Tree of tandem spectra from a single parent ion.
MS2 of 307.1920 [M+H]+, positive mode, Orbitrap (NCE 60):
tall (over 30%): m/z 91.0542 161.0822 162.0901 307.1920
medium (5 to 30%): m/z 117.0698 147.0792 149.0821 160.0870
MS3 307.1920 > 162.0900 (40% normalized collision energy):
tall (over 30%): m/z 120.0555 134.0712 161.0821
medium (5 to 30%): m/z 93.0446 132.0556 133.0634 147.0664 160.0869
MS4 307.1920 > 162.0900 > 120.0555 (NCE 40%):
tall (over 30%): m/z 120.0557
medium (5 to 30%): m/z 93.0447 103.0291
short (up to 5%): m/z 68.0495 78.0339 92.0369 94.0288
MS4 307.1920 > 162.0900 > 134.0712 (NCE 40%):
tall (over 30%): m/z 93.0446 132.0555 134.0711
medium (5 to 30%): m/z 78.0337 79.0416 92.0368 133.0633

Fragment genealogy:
C19H23N4+ -(C11H13)-> C8H10N4+ -(C2H4N)-> C6H6N3+
C19H23N4+ -(C11H13)-> C8H10N4+ -(CH2N)-> C7H8N3+
Q: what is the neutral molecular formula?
C19H22N4
Library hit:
4-benzyl-1-{3-methyl-3H-imidazo[4,5-b]pyridin-2-yl}piperidine
Propose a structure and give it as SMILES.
Cn1c(N2CCC(Cc3ccccc3)CC2)nc2cccnc21
